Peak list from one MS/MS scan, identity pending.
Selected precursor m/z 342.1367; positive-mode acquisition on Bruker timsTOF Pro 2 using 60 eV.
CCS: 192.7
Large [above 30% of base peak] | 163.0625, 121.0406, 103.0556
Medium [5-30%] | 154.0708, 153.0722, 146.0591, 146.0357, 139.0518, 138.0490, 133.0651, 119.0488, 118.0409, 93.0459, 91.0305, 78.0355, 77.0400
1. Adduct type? [M+H]+
2. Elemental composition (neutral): C17H16FN5O2
3. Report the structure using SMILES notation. COc1cccc(F)c1C(C)NC(=O)c1ccnc(-n2cncn2)c1
4. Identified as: N-[1-(2-fluoro-6-methoxyphenyl)ethyl]-2-(1H-1,2,4-triazol-1-yl)pyridine-4-carboxamide
